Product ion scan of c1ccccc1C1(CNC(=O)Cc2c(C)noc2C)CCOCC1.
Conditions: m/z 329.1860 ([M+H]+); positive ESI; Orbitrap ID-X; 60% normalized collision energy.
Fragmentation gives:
m/z | I | label
68.0492 | 814 | C4H6N+
70.0648 | 92 | C4H8N+
91.0540 | 999 | C7H7+
105.0697 | 161 | C8H9+
110.0598 | 710 | C6H8NO+
115.0539 | 68 | C9H7+
117.0696 | 95 | C9H9+
128.0616 | 96 | C10H8+
129.0696 | 857 | C10H9+
131.0855 | 174 | C10H11+
138.0548 | 129 | C7H8NO2+
142.0777 | 181 | C11H10+
155.0815 | 95 | C7H11N2O2+
157.1009 | 69 | C12H13+
